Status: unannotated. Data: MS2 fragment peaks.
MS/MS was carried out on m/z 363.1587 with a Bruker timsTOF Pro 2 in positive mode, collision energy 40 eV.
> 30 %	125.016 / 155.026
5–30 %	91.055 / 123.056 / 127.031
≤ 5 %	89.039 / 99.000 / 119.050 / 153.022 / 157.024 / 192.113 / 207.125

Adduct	[M+H]+
Formula	C18H23ClN4O2
Smiles	COc1ccc(Cl)cc1CN1CCN(C(=O)c2n[nH]c(C)c2C)CC1
